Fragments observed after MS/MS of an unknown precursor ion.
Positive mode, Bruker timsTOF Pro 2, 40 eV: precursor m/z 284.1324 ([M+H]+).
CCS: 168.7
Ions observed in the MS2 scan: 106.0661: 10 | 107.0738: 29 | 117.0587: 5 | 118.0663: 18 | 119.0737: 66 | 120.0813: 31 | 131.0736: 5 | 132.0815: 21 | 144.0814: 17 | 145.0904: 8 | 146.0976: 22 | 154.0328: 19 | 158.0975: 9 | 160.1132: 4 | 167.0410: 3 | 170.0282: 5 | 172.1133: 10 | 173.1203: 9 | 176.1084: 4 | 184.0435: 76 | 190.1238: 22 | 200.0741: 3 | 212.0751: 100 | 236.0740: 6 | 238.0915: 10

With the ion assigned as [M+H]+, the free molecule has mass 284.1324 - 1.0073 = 283.1251.
For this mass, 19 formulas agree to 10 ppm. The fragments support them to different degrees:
C12H15F2N5O +2.3 ppm, 94%
C14H21NO3S +3.2 ppm, 98%
C15H14FN5 +6.4 ppm, 86%
C8H22N5O2PS +6.9 ppm, 69%
C7H18FN7O2S +8.7 ppm, 93%
Best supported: C14H21NO3S, mass error +3.2 ppm, RDBE 5.
Major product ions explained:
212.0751 C10H14NO2S+, loss of C4H8O
190.1238 C12H16NO+, loss of C2H6O2S
184.0435 C8H10NO2S+, loss of C6H12O
154.0328 C7H8NOS+, loss of C7H14O2
146.0976 C10H12N+, loss of C4H10O3S
132.0815 C9H10N+, loss of C5H12O3S
120.0813 C8H10N+, loss of C6H12O3S
119.0737 C8H9N+, loss of C6H13O3S
107.0738 C7H9N+, loss of C7H13O3S
Candidate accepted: CCS(=O)(=O)c1ccc(N(C)CC2CCOC2)cc1, C14H21NO3S.
Similar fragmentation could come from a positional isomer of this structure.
